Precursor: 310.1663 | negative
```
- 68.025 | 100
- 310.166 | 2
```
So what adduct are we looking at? [M-H]-. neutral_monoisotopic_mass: 311.1746. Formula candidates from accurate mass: C12H21F4N5 (+0.9 ppm), C9H25N7O3S (-1.2 ppm), C17H21N5O (-3.3 ppm), C10H26N5O4P (+4.3 ppm); 10 CHNOPSFCl formulas within 5 ppm. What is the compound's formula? C17H21N5O. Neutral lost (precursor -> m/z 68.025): C15H18N2O. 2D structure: CC(C)C(Cn1ccnn1)NC(=O)Cn1ccc2ccccc21. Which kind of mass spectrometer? Orbitrap ID-X. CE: NCE 30%.
